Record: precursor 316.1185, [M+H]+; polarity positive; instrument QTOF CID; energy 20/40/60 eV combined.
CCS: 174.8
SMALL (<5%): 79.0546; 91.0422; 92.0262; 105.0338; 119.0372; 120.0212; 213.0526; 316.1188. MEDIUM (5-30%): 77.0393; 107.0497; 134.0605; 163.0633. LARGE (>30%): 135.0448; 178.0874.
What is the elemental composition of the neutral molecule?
C17H17NO5
Can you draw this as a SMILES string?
c1(C(=O)NCCOc2ccc3c(c2)OCO3)ccccc1OC
What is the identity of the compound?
N-[2-(1,3-dioxaindan-5-yloxy)ethyl]-2-methoxybenzamide
